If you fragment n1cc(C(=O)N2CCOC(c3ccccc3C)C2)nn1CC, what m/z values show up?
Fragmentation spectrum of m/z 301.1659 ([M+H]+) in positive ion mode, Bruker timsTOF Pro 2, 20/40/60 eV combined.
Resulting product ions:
HIGH (over 30%): 96.020 124.051 160.113 168.077 301.167 | MID (5 to 30%): 167.094 214.135 283.156
